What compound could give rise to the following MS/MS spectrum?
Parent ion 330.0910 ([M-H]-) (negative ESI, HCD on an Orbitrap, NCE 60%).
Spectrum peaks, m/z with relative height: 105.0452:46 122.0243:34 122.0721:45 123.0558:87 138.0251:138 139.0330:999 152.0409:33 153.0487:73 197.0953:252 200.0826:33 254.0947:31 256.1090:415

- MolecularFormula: C16H17N3O3S
- Enter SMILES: COC(=O)c1cccc(NC(=O)CSc2cc(C)nc(C)n2)c1
